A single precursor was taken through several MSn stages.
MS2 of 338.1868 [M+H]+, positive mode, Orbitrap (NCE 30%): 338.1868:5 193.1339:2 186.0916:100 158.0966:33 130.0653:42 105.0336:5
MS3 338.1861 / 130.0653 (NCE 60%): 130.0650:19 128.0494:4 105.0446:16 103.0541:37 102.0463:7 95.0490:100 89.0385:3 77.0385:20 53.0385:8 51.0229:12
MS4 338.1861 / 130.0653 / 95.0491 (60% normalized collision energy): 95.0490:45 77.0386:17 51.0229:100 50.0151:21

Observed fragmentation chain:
C20H24N3O2+, minus C11H16N2O2 gives C9H8N+
Formula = C20H23N3O2
Smiles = CN(CCCc1cc(-c2ccccc2)no1)C(=O)C1(C#N)CCCC1
